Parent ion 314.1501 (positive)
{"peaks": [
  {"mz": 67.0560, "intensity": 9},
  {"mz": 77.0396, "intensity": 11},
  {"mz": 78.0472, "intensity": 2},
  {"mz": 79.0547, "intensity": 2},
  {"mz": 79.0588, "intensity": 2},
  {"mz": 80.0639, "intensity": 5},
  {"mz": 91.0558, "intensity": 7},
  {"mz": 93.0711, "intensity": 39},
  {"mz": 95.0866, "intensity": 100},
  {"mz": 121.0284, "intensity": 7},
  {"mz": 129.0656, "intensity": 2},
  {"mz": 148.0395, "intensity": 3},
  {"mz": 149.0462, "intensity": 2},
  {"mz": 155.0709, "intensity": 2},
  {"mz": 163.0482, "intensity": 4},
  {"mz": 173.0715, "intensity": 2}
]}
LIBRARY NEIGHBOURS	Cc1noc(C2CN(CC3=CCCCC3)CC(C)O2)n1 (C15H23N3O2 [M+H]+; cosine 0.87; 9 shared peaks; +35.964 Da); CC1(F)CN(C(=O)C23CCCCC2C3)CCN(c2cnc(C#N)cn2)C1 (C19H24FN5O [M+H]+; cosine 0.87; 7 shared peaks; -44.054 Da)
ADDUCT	[M+H]+
FORMULA	C17H19N3O3
FRAGMENTS	163.0482 C8H7N2O2+; 121.0284 C7H5O2+; 95.0866 C7H11+; 93.0711 C7H9+; 91.0558 C7H7+; 80.0639 C6H8+; 77.0396 C6H5+; 67.0560 C5H7+
SMILES	c1cc2c(cc1-c1noc(CNC3CCCC4CC43)n1)OCO2
INSTRUMENT	Bruker timsTOF Pro 2
COLLISION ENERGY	60 eV
CCS	244.4
